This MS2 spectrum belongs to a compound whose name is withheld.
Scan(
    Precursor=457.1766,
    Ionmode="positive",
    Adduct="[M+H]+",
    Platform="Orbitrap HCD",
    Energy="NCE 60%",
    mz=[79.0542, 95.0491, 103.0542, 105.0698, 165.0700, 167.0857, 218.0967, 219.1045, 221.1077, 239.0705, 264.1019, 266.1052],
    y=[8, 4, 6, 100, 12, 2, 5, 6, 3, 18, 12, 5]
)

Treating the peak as [M+H]+ leaves a neutral of 457.1766 - 1.0073 = 456.1693 Da.
125 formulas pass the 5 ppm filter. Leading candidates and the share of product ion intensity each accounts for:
C20H24N8O3S +0.3 ppm, 100%
C22H27F3N2O3S -0.3 ppm, 91%
C24H25FN2O6 -0.7 ppm, 100%
C18H26FN6O5P +1.5 ppm, 93%
C27H24N2O5 +1.8 ppm, 100%
Equal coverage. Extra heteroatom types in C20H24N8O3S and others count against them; C27H24N2O5 stands (+1.8 ppm, RDBE 17).
Interpreting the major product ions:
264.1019 C17H14NO2+, loss of C10H11NO3
165.0700 C13H9+, loss of C14H16N2O5
105.0698 C8H9+, loss of C19H16N2O5
103.0542 C8H7+, loss of C19H18N2O5
79.0542 C6H7+, loss of C21H18N2O5
The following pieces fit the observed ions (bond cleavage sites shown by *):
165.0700 *Cc1ccc(-c2ccc(*)cc2)cc1
105.0698 *C(C)c1ccccc1
103.0542 *C(C)c1ccccc1
79.0542 *c1ccccc1
Best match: Cc1noc(-c2ccc(-c3ccc(CC(=O)O)cc3)cc2)c1NC(=O)OC(C)c1ccccc1 [C27H24N2O5]
